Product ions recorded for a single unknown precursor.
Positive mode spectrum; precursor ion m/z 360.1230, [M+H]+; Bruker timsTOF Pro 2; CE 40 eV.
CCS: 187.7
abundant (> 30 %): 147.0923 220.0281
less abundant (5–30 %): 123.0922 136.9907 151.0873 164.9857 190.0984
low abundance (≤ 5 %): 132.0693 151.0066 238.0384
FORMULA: C17H18ClN5O2
NAME: 5-chloro-6-[(2S,4R)-2-(4,5-dimethyl-1H-imidazol-2-yl)-4-methoxypyrrolidine-1-carbonyl]pyridine-3-carbonitrile
SMILES: c1(C)[nH]c(C2CC(OC)CN2C(=O)c2ncc(C#N)cc2Cl)nc1C
